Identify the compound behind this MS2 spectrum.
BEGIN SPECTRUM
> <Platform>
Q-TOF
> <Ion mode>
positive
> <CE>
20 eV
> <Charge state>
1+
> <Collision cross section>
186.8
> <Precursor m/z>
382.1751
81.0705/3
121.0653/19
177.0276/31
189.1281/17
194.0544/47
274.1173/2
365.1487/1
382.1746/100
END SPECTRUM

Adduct [M+H]+ -> M = 382.1751 - 1.0073 = 381.1678 Da
78 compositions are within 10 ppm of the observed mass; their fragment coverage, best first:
C15H24N7O3P 0.0 ppm, 100%
C16H24ClN7O2 -0.5 ppm, 100%
C21H23N3O4 -2.7 ppm, 100%
C19H22F3N3O2 +3.7 ppm, 100%
C17H19N9O2 +4.3 ppm, 100%
Tied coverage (C19H22F3N3O2 / C21H23N3O4). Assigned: C19H22F3N3O2 | +3.7 ppm | RDBE 9
Fragments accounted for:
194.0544 C6H7F3N3O+, loss of C13H16O
177.0276 C6H4F3N2O+, loss of C13H19NO
121.0653 C8H9O+, loss of C11H14F3N3O
81.0705 C6H9+, loss of C13H14F3N3O2
Assigned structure COc1cccc(C2(CNC(=O)c3cnn(CC(F)(F)F)c3)CCCC2)c1; molecular formula C19H22F3N3O2.
